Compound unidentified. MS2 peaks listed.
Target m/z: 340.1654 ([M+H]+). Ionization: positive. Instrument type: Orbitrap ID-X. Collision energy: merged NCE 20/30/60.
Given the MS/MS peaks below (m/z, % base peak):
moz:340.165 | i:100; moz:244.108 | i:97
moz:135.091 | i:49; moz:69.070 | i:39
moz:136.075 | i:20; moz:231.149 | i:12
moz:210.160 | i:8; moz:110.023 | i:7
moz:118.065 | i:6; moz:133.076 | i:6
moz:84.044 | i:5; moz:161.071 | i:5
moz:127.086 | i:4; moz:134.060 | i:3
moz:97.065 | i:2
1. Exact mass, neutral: 339.1583
2. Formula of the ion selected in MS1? C19H22N3O3+
3. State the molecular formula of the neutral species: C19H21N3O3
4. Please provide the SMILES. c12ccc(NC(=O)c3cnoc3C)cc1N(C(=O)C1CCCC1)CC2
